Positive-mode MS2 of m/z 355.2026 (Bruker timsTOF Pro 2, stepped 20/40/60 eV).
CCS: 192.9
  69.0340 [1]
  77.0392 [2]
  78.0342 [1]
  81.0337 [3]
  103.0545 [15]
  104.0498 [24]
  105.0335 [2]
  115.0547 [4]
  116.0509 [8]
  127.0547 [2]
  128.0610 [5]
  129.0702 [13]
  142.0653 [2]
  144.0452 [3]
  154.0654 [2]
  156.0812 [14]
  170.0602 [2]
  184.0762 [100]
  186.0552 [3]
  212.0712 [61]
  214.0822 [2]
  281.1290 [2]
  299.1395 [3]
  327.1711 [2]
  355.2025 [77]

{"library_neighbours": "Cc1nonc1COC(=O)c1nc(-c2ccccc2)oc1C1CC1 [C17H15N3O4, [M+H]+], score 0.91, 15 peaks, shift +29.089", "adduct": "[M+H]+", "neutral_mass": "354.1943", "formula": "C21H26N2O3", "precursor_ion": "C21H27N2O3+", "fragments": "212.0712 C13H10NO2+, 184.0762 C12H10NO+, 156.0812 C11H10N+, 116.0509 C8H6N+", "diagnostic_ions": "77.0392 = phenyl", "name": "5-cyclopropyl-4-[3-(2-methylpropoxy)pyrrolidine-1-carbonyl]-2-phenyl-1,3-oxazole", "smiles": "CC(C)COC1CCN(C(=O)c2nc(-c3ccccc3)oc2C2CC2)C1"}
